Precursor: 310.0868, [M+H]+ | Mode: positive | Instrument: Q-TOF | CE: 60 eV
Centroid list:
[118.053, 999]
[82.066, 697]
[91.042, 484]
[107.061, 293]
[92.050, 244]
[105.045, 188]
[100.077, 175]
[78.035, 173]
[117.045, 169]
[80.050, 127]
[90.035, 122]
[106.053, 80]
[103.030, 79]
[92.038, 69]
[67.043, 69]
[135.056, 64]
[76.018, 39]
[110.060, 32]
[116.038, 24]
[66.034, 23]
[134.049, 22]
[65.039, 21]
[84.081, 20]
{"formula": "C13H15N3O4S", "smiles": "Cc1ncc(S(=O)(=O)N2CC(C)C(C(=O)O)C2)cc1C#N"}
